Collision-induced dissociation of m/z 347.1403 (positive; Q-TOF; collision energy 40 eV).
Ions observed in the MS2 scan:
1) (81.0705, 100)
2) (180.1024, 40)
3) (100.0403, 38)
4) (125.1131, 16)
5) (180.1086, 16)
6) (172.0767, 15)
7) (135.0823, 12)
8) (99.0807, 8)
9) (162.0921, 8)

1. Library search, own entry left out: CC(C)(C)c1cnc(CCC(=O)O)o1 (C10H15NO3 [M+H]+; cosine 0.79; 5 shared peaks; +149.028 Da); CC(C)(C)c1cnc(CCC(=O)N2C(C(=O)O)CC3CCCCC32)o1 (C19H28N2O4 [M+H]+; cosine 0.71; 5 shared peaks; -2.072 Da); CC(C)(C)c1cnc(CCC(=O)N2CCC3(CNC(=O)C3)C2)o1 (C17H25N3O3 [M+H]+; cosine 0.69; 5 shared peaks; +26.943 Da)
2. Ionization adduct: [M+Na]+
3. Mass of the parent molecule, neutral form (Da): 324.1508
4. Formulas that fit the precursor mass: C16H24N2O3S (+1.0 ppm), C13H25FN2O4S (-2.6 ppm), C10H25N6O2PS (+4.2 ppm); 39 CHNOPSFCl formulas within 10 ppm
5. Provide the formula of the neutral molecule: C16H24N2O3S
6. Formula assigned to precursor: C16H24N2NaO3S+
7. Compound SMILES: Cc1ccc(S(N)(=O)=O)c(C(=O)NC2CCC(C)(C)CC2)c1
8. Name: N-(4,4-dimethylcyclohexyl)-5-methyl-2-sulfamoylbenzamide
